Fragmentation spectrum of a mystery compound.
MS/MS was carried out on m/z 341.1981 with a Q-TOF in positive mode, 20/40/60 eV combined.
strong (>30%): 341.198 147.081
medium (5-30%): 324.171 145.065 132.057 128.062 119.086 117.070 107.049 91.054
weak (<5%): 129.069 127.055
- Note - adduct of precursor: [M+H]+
- Theoretical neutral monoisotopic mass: 340.1899
- Precursor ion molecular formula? C19H25N4O2+
- Annotate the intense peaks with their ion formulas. 324.171 C19H22N3O2+, 147.081 C10H11O+, 145.065 C10H9O+, 132.057 C7H6N3+, 128.062 C10H8+, 119.086 C9H11+, 107.049 C7H7O+, 91.054 C7H7+
- What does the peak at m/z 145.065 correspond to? C10H9O+
- Parent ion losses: H3N (ammonia) to 324.171
- Which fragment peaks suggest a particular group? 107.049 = hydroxybenzyl, 91.054 = benzyl/tropylium
- What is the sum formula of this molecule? C19H24N4O2
- What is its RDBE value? 10
- What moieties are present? amide, tertiary amine, benzene ring, piperidine, pyrazole
- Elucidated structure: NC(=O)c1cc(C2CCCN(CCc3ccc4c(c3)CCO4)C2)n[nH]1
- Compound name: 3-{1-[2-(2,3-dihydro-1-benzofuran-5-yl)ethyl]piperidin-3-yl}-1H-pyrazole-5-carboxamide
